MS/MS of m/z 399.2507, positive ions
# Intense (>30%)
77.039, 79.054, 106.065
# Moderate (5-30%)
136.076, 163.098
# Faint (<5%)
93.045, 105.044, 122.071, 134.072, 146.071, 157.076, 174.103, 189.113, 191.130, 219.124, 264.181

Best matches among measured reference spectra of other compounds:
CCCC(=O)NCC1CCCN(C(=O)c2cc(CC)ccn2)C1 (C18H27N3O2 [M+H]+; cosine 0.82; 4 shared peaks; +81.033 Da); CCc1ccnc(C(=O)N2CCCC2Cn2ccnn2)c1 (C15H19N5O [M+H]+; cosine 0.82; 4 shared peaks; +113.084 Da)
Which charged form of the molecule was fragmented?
[M+H]+
Determine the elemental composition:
C21H30N6O2
Main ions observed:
136.076 C8H10NO+; 106.065 C7H8N+; 77.039 C6H5+
Which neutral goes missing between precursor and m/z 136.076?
C13H21N5O
Number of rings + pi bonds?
10
Structure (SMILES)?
COc1cc(C)ncc1CNC1CCN(c2nc(C(=O)N(C)C)nc(C)c2C)C1
MS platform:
Bruker timsTOF Pro 2
Energy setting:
60 eV
CCS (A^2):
191.3
